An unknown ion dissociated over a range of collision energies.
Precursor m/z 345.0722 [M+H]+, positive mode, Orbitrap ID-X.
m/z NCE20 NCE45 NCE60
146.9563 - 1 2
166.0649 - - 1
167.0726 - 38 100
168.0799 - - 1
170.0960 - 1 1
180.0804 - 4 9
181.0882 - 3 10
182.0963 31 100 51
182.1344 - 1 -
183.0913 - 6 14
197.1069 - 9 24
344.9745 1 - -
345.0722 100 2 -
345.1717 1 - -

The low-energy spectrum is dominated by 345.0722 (C17H17N2O2S2+), the high-energy spectrum by 167.0726 (C12H9N+).
1. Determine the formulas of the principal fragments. 197.1069 C13H13N2+, 183.0913 C12H11N2+, 182.0963 C13H12N+, 181.0882 C13H11N+, 167.0726 C12H9N+
2. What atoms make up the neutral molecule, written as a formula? C17H16N2O2S2
3. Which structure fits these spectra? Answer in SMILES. Cc1cccc(-c2ncccc2CNS(=O)(=O)c2cccs2)c1
4. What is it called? N-{[2-(3-METHYLPHENYL)PYRIDIN-3-YL]METHYL}THIOPHENE-2-SULFONAMIDE
